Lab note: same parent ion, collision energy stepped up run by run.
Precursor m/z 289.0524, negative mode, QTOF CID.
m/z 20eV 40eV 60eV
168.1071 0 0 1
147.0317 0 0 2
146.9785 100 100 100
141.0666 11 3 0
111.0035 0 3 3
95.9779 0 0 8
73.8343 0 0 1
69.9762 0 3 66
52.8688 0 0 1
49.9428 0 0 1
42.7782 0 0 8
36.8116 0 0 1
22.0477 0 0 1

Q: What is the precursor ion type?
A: [M-H]-
Q: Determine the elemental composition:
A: C10H15ClN4O2S
Q: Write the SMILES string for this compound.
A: Cc1nsc(NC(=O)NCC(C)(C)C(N)=O)c1Cl
Q: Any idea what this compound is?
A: 3-{[(4-chloro-3-methyl-1,2-thiazol-5-yl)carbamoyl]amino}-2,2-dimethylpropanamide
